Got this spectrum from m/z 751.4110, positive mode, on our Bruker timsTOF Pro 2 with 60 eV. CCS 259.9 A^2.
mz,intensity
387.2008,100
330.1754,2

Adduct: [2M+Na]+
Formula: C18H28N4O4
